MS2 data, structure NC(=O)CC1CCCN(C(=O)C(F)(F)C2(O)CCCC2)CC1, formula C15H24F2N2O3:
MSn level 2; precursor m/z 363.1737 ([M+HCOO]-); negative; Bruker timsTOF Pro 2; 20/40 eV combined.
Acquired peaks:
LARGE | 233.1107 [C10H15F2N2O2-] 317.1678 [C15H23F2N2O3-]
MEDIUM | 190.1058 [C9H14F2NO-]
SMALL | 277.1581 94.0110 [C2H2F2NO-] 363.1693
Ion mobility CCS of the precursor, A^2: 176.3
